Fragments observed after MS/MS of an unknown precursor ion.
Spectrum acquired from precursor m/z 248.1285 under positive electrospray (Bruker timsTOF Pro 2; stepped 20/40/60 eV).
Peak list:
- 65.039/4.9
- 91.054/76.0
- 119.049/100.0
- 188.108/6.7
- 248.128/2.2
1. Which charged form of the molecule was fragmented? [M+H]+
2. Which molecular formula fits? C14H17NO3
3. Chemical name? methyl (2R)-1-(3-methylbenzoyl)pyrrolidine-2-carboxylate
4. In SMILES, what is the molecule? COC(=O)C1CCCN1C(=O)c1cccc(C)c1
